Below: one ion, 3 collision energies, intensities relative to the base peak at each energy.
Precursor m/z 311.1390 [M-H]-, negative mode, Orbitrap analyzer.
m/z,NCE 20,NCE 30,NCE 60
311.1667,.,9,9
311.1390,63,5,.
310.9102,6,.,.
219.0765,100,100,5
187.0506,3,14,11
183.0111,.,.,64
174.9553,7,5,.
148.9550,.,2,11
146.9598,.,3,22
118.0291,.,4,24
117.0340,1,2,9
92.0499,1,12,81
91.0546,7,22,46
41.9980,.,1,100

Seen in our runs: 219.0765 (C11H11N2O3-) tops the low-energy scan, 41.9980 (CNO-) tops the high-energy scan.
Write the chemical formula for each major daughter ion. 219.0765 C11H11N2O3-, 187.0506 C10H7N2O2-, 118.0291 C7H4NO-, 92.0499 C6H6N-, 91.0546 C7H7-, 41.9980 CNO-
Proposed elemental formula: C18H20N2O3
Record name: N-(2-methoxyethyl)-3-[(phenylacetyl)amino]benzamide
What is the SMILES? COCCNC(=O)c1cccc(NC(=O)Cc2ccccc2)c1
